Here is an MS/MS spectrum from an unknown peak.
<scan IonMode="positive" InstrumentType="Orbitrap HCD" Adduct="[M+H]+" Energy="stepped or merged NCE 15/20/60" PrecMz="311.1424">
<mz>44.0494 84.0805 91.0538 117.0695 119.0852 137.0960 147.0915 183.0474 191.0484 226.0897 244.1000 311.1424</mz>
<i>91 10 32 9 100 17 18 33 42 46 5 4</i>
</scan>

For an [M+H]+ ion, the uncharged species has mass 311.1424 - 1.0073 = 310.1351 Da.
We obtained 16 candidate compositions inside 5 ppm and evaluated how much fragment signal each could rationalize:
C15H22N2O3S 0.0 ppm, 100%
C13H16F2N6O -0.8 ppm, 100%
C16H15FN6 +2.9 ppm, 96%
Fragments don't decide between C15H22N2O3S and C13H16F2N6O here. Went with C15H22N2O3S (0.0 ppm, RDBE 6).
Observed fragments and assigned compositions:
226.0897 C11H16NO2S+, loss of C4H7NO
191.0484 C6H11N2O3S+, loss of C9H12
183.0474 C9H11O2S+, loss of C6H12N2O
119.0852 C9H11+, loss of C6H12N2O3S
117.0695 C9H9+, loss of C6H14N2O3S
44.0494 C2H6N+, loss of C13H17NO3S
Fragment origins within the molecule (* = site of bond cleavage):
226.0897 *CN(C)S(=O)(=O)c1c(C)cc(C)cc1C
191.0484 *S(=O)(=O)N(C)CC(=O)NC1CC1
183.0474 *S(=O)(=O)c1c(C)cc(C)cc1C
119.0852 *c1c(C)cc(C)cc1C
The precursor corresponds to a C15H22N2O3S species with structure Cc1cc(C)c(S(=O)(=O)N(C)CC(=O)NC2CC2)c(C)c1.
